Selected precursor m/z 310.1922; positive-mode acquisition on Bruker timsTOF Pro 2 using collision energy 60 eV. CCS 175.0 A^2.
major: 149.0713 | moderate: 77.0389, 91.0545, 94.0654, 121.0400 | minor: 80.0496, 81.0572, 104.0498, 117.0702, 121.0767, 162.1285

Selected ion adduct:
[M+H]+
Which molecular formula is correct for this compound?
C19H23N3O
SMILES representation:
O=C(c1[nH]nc2c1CCCC2)N1CCC(Cc2ccccc2)C1
Library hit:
3-(3-benzylpyrrolidine-1-carbonyl)-4,5,6,7-tetrahydro-2H-indazole
